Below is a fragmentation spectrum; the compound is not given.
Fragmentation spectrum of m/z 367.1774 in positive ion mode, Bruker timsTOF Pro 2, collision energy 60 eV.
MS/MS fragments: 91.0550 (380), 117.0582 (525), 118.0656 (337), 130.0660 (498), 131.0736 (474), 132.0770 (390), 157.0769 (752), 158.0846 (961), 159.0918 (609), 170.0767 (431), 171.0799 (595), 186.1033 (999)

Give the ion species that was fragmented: [M+H]+. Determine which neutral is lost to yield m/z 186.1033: C9H11NO3. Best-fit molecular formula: C20H22N4O3. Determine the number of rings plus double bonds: 12. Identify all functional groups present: amide, methoxy, aniline nitrogen, benzene ring, pyrazole. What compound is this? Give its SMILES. COc1ccc(OC)c(NC(=O)CNc2cc(-n3cccn3)ccc2C)c1. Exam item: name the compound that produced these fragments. N-(2,5-dimethoxyphenyl)-2-{[2-methyl-5-(1H-pyrazol-1-yl)phenyl]amino}acetamide.
